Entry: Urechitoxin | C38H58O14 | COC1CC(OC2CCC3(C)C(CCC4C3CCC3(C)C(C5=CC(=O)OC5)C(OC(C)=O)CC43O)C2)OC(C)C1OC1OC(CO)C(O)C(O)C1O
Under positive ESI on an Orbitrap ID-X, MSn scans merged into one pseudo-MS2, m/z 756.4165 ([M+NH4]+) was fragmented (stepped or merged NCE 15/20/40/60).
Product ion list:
433.2585  100 (C25H37O6+), 373.2376  57 (C23H33O4+), 355.2269  16 (C23H31O3+), 337.2163  18 (C23H29O2+), 145.0859  55 (C7H13O3+), 113.0596  99 (C6H9O2+)
105.0698  11 (C8H9+), 95.0490  14 (C6H7O+), 85.0646  11 (C5H9O+), 71.0490  10 (C4H7O+), 67.0541  17 (C5H7+), 43.0179  19 (C2H3O+)
